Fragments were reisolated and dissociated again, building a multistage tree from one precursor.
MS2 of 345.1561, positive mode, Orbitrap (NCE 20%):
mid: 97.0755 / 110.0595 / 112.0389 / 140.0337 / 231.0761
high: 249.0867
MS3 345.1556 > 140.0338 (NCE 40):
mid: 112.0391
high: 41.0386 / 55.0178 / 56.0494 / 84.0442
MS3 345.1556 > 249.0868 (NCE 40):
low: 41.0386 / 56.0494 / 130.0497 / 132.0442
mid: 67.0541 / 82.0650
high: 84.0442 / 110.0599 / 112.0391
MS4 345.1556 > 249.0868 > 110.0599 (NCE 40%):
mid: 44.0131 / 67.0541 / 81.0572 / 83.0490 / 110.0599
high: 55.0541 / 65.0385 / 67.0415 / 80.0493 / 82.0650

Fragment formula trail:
C17H21N4O4+ -(C11H15N3O)-> C6H6NO3+
C17H21N4O4+ -(C5H8N2)-> C12H13N2O4+ -(C6H5NO3)-> C6H8NO+
Adduct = [M+H]+
Formula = C17H20N4O4
Smiles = Cc1cc(C)n(C(CNC(=O)CN2C(=O)CCC2=O)c2ccco2)n1
